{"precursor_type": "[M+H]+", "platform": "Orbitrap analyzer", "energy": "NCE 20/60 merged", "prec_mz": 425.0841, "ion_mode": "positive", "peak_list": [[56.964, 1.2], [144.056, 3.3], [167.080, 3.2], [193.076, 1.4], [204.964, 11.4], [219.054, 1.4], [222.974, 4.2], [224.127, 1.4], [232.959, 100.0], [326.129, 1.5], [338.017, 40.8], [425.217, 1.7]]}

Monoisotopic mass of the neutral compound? 424.0786. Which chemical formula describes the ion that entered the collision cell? C22H22BrN2O2+. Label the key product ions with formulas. 338.017 C18H13BrNO+; 232.959 C11H6BrO+; 204.964 C10H6Br+. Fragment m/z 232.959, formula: C11H6BrO+. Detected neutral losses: C4H9NO (morpholine) to 338.017. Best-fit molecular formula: C22H21BrN2O2. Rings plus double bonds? 13. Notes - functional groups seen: amide, tertiary amine, benzene ring, morpholine, aryl bromide. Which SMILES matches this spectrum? O=C(Nc1ccc(CN2CCOCC2)cc1)c1cccc2c(Br)cccc12.
